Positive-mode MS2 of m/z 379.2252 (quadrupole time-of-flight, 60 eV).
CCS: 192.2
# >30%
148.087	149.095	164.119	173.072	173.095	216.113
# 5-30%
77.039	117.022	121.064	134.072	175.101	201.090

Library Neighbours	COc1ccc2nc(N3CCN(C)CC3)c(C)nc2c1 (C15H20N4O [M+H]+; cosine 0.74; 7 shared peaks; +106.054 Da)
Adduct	[M+H]+
Candidate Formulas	C21H26N6O (+2.9 ppm), C17H31F5O3 (-3.7 ppm), C20H30N2O5 (+6.5 ppm), C22H31FO4 (-7.2 ppm); 44 CHNOPSFCl formulas within 10 ppm
Formula	C21H26N6O
Diagnostic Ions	77.039 = phenyl
Smiles	COc1ccc2nc(N3CCN(c4nccc(C(C)C)n4)CC3)c(C)nc2c1
